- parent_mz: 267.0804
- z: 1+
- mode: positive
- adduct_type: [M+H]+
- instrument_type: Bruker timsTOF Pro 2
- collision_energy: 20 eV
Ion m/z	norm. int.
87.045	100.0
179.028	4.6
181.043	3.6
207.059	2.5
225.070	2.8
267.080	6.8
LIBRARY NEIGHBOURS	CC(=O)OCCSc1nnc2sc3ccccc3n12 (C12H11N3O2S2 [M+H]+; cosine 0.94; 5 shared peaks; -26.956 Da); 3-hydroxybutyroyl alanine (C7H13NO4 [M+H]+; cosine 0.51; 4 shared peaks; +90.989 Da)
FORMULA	C12H14N2O3S
FRAGMENTS	181.043 C8H9N2OS+; 179.028 C8H7N2OS+; 87.045 C4H7O2+
SMILES	COc1ccc2nc(SCCOC(C)=O)[nH]c2c1
